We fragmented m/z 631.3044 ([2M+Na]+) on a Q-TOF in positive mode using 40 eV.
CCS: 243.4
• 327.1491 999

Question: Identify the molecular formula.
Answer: C17H21FN2O2
